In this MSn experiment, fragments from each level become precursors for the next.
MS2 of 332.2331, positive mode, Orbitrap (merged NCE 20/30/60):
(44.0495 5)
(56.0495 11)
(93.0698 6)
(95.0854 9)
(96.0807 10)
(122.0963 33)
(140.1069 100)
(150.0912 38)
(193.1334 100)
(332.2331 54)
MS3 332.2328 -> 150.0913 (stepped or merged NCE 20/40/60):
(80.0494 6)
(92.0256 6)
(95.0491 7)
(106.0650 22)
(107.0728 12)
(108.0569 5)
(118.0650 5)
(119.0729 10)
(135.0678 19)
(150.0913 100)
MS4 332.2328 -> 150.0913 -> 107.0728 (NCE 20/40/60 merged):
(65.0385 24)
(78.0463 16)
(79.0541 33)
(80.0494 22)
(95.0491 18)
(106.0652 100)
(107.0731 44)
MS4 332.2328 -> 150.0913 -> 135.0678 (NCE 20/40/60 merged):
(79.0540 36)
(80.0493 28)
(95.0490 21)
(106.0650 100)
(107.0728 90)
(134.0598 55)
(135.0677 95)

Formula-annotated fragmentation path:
C19H30N3O2+ -(C10H18N2O)-> C9H12NO+ -(C2H3O)-> C7H9N+
C19H30N3O2+ -(C10H18N2O)-> C9H12NO+ -(CH3)-> C8H9NO+
ADDUCT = [M+H]+
FORMULA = C19H29N3O2
SMILES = COc1cccc(N2CCN(C(=O)CCC3CCNCC3)CC2)c1
